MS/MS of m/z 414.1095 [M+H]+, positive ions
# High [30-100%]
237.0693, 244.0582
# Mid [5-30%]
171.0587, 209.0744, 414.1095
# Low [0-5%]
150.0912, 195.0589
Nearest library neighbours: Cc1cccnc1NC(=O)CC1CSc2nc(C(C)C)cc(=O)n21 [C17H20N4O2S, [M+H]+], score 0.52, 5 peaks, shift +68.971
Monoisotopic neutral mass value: 413.1021
Formula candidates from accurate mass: C18H18F3N3O3S (+0.3 ppm), C19H22F2NO3PS (-0.9 ppm), C21H20NO6P (-1.5 ppm), C11H24FNO12S (+4.6 ppm); 101 CHNOPSFCl formulas within 5 ppm
Predicted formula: C18H18F3N3O3S
Major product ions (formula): 244.0582 C11H9F3NO2+, 237.0693 C11H13N2O2S+, 209.0744 C10H13N2OS+, 171.0587 C7H11N2OS+
What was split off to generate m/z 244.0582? C7H10N2OS
Structural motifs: amide; thioether; benzene ring; pyrimidine; trifluoromethyl
2D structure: n12c(nc(C(C)C)cc1=O)SCC2CC(=O)Nc1ccc(OC(F)(F)F)cc1
Instrument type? Orbitrap ID-X
Which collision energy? 30% (normalized)
